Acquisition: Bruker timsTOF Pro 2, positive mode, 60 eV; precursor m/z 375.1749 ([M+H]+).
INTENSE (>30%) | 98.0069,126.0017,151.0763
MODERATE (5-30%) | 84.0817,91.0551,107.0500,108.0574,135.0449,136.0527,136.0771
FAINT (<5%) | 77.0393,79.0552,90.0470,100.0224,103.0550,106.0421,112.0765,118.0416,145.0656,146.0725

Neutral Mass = 374.1664
Candidate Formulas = C20H26N2O3S (+3.2 ppm), C19H28ClFO4 (+4.3 ppm), C16H30Cl2F2N2O (-7.2 ppm), C14H31O9P (-7.9 ppm), C12H25ClF2N6O3 (+8.4 ppm); 88 CHNOPSFCl formulas within 10 ppm
Formula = C20H26N2O3S
Precursor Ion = C20H27N2O3S+
Groups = amide; methoxy; benzene ring; piperidine; thiazole
Smiles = COc1ccc(CCC2CCCCN2C(=O)c2cnc(C)s2)cc1OC
